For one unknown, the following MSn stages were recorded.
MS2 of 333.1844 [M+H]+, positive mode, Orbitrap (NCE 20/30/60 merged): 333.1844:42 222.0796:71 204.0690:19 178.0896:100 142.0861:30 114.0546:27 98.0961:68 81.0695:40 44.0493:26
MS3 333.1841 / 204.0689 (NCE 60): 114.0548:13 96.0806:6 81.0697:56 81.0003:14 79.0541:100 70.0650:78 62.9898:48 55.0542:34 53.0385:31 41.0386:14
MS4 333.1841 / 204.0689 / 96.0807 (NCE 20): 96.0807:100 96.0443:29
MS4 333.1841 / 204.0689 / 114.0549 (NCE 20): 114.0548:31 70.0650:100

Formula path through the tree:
C15H29N2O4S+, minus C7H15NO gives C8H14NO3S+, minus C2H4O3S gives C6H10N+
Question: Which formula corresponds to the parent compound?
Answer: C15H28N2O4S
Question: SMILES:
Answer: CS(=O)(=O)C1CCCN(C(=O)NCCC2CCOCC2)CC1
